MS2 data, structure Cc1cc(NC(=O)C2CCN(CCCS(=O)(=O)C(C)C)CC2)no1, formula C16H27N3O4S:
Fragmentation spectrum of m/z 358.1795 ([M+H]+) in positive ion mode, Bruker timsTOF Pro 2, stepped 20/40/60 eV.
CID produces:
>30%: 358.1812 [C16H28N3O4S+]. 5-30%: 107.0166 [C3H7O2S+], 260.1323 [C12H22NO3S+], 222.1243 [C11H16N3O2+], 124.1126 [C8H14N+], 96.0812 [C6H10N+], 152.1076 [C9H14NO+], 316.1334 [C13H22N3O4S+].
CCS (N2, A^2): 187.5
